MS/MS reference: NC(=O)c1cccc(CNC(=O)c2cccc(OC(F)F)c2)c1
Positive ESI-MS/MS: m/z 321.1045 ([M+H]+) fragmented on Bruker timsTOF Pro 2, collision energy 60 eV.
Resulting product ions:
75.023 13 C6H3+
77.039 100 C6H5+
79.055 53
89.039 28 C7H5+
91.054 20 C7H7+
95.030 54 C6H4F+
106.066 43 C7H8N+
107.050 40
121.029 17 C7H5O2+
134.061 29
135.045 75
141.071 17
143.031 44 C7H5F2O+
151.055 15
152.062 13
165.071 15
166.066 13 C9H9FNO+
171.026 40 C8H5F2O2+
187.056 12
212.050 13
Collision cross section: 176.9
